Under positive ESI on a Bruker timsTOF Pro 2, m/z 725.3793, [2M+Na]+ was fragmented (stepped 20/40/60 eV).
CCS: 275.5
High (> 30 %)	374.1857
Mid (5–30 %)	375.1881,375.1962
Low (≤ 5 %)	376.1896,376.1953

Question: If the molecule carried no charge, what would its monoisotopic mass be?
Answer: 351.1947
Question: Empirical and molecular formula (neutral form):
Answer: C21H25N3O2
Question: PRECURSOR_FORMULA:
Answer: C42H50N6NaO4+
